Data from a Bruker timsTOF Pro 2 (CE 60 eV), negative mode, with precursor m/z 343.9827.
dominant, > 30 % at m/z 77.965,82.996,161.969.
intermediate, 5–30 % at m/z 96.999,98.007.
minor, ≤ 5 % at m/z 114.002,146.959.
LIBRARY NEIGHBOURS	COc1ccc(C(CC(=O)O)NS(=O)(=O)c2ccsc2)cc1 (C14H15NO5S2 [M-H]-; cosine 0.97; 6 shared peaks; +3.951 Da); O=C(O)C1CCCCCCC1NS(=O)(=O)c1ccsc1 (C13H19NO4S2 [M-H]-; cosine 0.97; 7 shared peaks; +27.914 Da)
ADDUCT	[M-H]-
NEUTRAL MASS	344.9896
CANDIDATE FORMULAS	C13H12ClNO4S2 (+1.0 ppm), C11H9ClN3O6P (-5.1 ppm), C10H9FN5O2PS2 (-5.7 ppm), C7H8ClF4NO8 (+7.3 ppm), C12H9FNO6PS (+8.0 ppm); 99 CHNOPSFCl formulas within 10 ppm
FORMULA	C13H12ClNO4S2
FRAGMENTS	161.969 C4H4NO2S2-; 82.996 C4H3S-; 77.965 NO2S-
GROUPS	carboxylic acid; sulfonamide; benzene ring; thiophene; aryl chloride
SMILES	O=C(O)CC(NS(=O)(=O)c1ccsc1)c1cccc(Cl)c1
